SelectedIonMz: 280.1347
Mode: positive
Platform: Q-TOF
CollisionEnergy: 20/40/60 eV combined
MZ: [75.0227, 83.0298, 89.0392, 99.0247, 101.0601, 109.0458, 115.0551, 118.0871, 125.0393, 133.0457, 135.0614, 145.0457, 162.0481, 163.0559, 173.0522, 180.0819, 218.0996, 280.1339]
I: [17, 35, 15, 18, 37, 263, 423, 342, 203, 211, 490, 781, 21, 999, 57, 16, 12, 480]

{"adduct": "[M+H]+", "formula": "C15H18FNO3", "smiles": "O=C(NCC1COCCO1)C1CC1c1cccc(F)c1"}
